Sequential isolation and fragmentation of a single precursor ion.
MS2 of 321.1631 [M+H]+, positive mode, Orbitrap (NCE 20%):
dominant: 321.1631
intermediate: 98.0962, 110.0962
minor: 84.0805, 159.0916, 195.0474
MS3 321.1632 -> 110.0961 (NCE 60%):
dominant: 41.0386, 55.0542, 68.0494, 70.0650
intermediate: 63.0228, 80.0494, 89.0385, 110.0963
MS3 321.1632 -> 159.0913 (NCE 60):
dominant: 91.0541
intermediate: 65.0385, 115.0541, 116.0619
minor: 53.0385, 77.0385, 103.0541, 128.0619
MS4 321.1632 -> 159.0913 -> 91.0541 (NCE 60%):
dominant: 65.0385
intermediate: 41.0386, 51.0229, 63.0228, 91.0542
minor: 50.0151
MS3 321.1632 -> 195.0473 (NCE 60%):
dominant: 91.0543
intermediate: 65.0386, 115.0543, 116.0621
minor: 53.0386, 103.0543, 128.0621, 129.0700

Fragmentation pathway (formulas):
C17H25N2O2S+ -(C10H13NO2S)-> C7H12N+
C17H25N2O2S+ -(C7H14N2)-> C10H11O2S+
Molecular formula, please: C17H24N2O2S
Any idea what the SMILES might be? C1CCc2ccc(S(=O)(=O)N3CC(N4CCCC4)C3)cc2C1
